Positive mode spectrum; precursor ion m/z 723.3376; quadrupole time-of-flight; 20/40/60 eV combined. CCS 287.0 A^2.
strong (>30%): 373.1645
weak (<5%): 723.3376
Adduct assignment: [2M+Na]+
Identify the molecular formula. C20H22N4O2
